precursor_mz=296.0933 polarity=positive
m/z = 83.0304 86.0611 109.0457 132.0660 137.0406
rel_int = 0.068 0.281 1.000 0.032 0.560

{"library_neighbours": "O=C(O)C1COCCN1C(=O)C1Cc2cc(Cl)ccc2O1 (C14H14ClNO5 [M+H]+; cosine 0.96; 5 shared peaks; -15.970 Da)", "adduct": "[M+H]+", "candidate_formulas": "C14H14FNO5 (+1.4 ppm), C11H19Cl2N3O2 (+2.0 ppm), C9H18ClN5O2S (-3.2 ppm), C12H11F2N5O2 (-7.0 ppm), C12H22ClNOS2 (+9.8 ppm); 36 CHNOPSFCl formulas within 10 ppm", "formula": "C14H14FNO5", "fragments": "137.0406 C8H6FO+, 109.0457 C7H6F+, 86.0611 C4H8NO+", "rdbe": "8", "groups": "carboxylic acid, amide, benzene ring, morpholine, aryl fluoride", "smiles": "O=C(O)C1COCCN1C(=O)C1Cc2cc(F)ccc2O1", "name": "4-(5-fluoro-2,3-dihydro-1-benzofuran-2-carbonyl)morpholine-3-carboxylic acid", "instrument": "Bruker timsTOF Pro 2", "collision_energy": "40 eV", "ccs": "163.0"}
